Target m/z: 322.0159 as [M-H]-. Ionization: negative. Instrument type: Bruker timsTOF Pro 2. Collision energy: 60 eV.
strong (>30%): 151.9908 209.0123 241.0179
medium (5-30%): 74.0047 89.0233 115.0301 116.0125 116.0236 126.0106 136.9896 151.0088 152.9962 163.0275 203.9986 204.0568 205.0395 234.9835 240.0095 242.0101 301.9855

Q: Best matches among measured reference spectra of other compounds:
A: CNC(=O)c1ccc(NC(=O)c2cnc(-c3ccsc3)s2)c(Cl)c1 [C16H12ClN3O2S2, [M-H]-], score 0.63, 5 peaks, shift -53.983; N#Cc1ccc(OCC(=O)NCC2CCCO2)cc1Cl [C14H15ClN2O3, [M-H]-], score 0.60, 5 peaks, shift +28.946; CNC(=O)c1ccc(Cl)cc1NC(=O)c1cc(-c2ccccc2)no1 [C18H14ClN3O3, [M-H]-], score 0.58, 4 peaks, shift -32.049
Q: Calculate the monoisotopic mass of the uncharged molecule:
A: 323.0228
Q: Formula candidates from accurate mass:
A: C9H7F6NO5 (+1.0 ppm), C14H11Cl2N3O2 (+1.1 ppm), C9H11ClFN5O3S (-7.2 ppm); 87 CHNOPSFCl formulas within 10 ppm
Q: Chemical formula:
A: C14H11Cl2N3O2
Q: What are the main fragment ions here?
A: 151.9908 C7H3ClNO-, 136.9896 C6H2ClN2-, 126.0106 C6H5ClN-, 116.0125 C7H2NO-
Q: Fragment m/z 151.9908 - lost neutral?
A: C7H7ClN2O
Q: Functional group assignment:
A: amide; benzene ring; pyridine; aryl chloride
Q: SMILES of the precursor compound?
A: CNC(=O)c1cc(Cl)ccc1NC(=O)c1ccc(Cl)cn1
